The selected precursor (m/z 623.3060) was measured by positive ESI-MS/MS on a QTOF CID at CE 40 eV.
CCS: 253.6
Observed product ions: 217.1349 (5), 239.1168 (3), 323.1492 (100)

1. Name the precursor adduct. [2M+Na]+
2. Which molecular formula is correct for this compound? C16H20N4O2
3. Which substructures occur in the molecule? amide, pyridine
4. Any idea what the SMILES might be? Cc1cccc(C(=O)NC2(c3noc(C)n3)CCCCC2)n1
